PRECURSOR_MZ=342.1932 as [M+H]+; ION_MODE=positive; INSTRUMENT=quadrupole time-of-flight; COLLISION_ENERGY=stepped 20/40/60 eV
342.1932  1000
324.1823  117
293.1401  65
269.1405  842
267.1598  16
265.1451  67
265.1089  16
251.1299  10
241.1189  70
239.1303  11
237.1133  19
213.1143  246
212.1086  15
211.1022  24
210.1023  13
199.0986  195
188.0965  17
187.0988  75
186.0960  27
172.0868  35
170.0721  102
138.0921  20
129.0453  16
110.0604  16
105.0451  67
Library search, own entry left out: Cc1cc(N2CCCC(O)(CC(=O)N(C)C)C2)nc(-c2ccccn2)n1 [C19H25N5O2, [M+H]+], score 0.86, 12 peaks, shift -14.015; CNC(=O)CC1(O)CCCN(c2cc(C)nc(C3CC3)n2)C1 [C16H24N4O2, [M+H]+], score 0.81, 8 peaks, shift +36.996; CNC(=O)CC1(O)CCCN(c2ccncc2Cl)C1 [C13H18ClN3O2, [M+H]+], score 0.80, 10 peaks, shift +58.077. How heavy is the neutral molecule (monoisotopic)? 341.1852. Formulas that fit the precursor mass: C15H24FN5O3 (-1.2 ppm), C18H23N5O2 (+2.2 ppm), C14H28FNO7 (+2.8 ppm); 32 CHNOPSFCl formulas within 10 ppm. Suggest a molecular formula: C18H23N5O2. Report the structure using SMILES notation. CNC(=O)CC1(O)CCCN(c2cc(C)nc(-c3ccccn3)n2)C1.
